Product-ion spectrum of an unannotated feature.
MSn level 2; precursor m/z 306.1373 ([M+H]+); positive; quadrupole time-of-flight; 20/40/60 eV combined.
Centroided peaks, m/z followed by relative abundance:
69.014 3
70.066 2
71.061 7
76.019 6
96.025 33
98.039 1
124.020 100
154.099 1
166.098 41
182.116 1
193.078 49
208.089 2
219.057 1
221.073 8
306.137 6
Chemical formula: C14H16FN5O2. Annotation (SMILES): CN(C)c1noc(C2CCCN2C(=O)c2ccncc2F)n1.
